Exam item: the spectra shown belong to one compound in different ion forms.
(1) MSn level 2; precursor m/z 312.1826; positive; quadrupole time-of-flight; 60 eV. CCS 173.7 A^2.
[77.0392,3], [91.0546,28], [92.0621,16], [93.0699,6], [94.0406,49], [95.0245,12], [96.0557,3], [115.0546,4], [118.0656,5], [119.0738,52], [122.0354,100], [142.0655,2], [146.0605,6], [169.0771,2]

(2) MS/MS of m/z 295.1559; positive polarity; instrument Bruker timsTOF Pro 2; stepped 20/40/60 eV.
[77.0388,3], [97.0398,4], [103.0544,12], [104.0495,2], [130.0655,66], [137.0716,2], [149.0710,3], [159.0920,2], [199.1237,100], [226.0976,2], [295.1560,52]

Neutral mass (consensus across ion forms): 311.1753 from 312.1826 as [M+H]+; 311.1752 from 295.1559 as [M+H-NH3]+
FORMULA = C17H21N5O
FRAGMENTS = from the [M+H-NH3]+ precursor, 199.1237 C13H15N2+, 130.0655 C9H8N+, 103.0544 C8H7+
SMILES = Nc1ncncc1C(=O)NCc1ccc(CN2CCCC2)cc1
